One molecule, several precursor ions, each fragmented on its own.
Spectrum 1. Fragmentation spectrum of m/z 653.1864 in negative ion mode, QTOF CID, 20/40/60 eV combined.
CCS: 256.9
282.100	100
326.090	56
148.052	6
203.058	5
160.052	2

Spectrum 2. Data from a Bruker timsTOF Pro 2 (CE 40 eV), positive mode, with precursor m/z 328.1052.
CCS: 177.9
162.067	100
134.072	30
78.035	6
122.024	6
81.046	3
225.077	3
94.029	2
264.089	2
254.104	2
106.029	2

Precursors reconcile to 327.0968 from 653.1864 as [2M-H]-; 327.0979 from 328.1052 as [M+H]+.
Formula: C15H13N5O4
Note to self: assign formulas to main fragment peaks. from the [2M-H]- precursor, 326.090 C15H12N5O4-; 282.100 C14H12N5O2-; 203.058 C9H7N4O2-; 148.052 C7H6N3O-
2D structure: O=C(O)c1cccc(C(=O)NCCc2nnc(-c3ccco3)[nH]2)n1
